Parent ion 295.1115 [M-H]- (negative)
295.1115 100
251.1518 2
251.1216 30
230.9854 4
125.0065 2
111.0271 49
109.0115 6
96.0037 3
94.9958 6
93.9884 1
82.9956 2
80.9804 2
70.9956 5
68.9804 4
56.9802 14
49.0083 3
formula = C14H20N2O3S
precursor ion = C14H19N2O3S-
groups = carboxylic acid, amide, tertiary amine, thiophene
smiles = O=C(c1ccc(CC)s1)N1CCCN(CC(=O)O)CC1
instrument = Orbitrap ID-X, MSn scans merged into one pseudo-MS2
collision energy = NCE 20/30/40/60 merged
